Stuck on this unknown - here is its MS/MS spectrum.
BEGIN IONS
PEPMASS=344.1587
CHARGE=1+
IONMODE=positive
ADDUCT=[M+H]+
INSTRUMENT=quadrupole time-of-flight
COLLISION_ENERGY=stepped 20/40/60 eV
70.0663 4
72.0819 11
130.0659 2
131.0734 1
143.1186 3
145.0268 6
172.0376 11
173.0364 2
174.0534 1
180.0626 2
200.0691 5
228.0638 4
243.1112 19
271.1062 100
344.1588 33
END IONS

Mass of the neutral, [M+H]+ basis: 344.1587 - 1.0073 = 343.1514 Da
Note: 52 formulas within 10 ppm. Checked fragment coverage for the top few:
C11H18FN9O3 -0.7 ppm, 100%
C16H20F3N3O2 +1.9 ppm, 99%
C12H22N7O3P -2.2 ppm, 100%
C14H17N9O2 +2.6 ppm, 100%
Explained-intensity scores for C16H20F3N3O2 and C14H17N9O2 are indistinguishable; the molecular formula is C16H20F3N3O2 (+1.9 ppm, RDBE 7).
Annotated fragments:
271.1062 C13H14F3N2O+, loss of C3H7NO
243.1112 C12H14F3N2+, loss of C4H7NO2
200.0691 C10H9F3N+, loss of C6H12N2O2
172.0376 C8H5F3N+, loss of C8H16N2O2
145.0268 C7H4F3+, loss of C9H17N3O2
72.0819 C4H10N+, loss of C12H11F3N2O2
70.0663 C4H8N+, loss of C12H13F3N2O2; pyrrolinium (proline/pyrrolidine immonium)
Fragment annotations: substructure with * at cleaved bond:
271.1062 *CN(C)C1CCN(c2ccc(C(F)(F)F)cc2)C1=O
172.0376 *CN(*)c1ccc(C(F)(F)F)cc1
145.0268 *c1ccc(C(F)(F)F)cc1
Best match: CNC(=O)CCN(C)C1CCN(c2ccc(C(F)(F)F)cc2)C1=O [C16H20F3N3O2]
